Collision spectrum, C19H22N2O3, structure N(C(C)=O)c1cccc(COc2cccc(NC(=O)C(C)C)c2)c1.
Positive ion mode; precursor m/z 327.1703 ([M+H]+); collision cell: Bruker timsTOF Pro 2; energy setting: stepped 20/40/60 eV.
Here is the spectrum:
77.039 (12), 79.054 (12), 106.065 (100), 107.050 (4), 122.060 (9), 148.076 (87), 176.107 (3), 198.092 (3), 215.119 (13), 257.129 (37), 285.160 (26), 309.160 (12), 327.170 (6)
